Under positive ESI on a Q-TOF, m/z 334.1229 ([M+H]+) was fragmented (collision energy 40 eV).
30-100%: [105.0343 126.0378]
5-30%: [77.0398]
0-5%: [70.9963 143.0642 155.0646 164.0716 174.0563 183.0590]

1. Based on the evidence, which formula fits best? C16H19N3O3S
2. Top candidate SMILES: CCc1nc(CNC(=O)C(CO)NC(=O)c2ccccc2)cs1
3. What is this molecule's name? N-[(2-ethyl-1,3-thiazol-4-yl)methyl]-3-hydroxy-2-(phenylformamido)propanamide
